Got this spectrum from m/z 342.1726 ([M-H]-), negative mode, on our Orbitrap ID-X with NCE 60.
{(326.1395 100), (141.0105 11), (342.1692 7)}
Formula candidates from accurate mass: C21H21N5 (+0.5 ppm), C17H26FNO5 (+1.1 ppm), C13H31ClN3O3P (+2.1 ppm), C20H25NO4 (+4.4 ppm); 19 CHNOPSFCl formulas within 5 ppm. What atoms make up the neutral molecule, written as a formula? C21H21N5. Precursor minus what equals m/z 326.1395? CH4. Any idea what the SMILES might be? Cc1cccc(-c2[nH]c(C(C)(C)C)nc2-c2ccc3nccnc3c2)n1.
